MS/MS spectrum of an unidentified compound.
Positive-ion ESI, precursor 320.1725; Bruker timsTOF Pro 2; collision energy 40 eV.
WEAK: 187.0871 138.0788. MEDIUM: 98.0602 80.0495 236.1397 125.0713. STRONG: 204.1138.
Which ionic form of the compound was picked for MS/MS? [M+H]+. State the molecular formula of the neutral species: C15H21N5O3. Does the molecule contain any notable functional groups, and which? phenol, methoxy, tertiary amine, pyrrolidine, pyrimidine. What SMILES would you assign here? CCc1cc(O)nc(CN2CC(OC)CC2c2nc(C)no2)n1. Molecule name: 6-ethyl-2-{[(2R,4S)-4-methoxy-2-(3-methyl-1,2,4-oxadiazol-5-yl)pyrrolidin-1-yl]methyl}pyrimidin-4-ol.
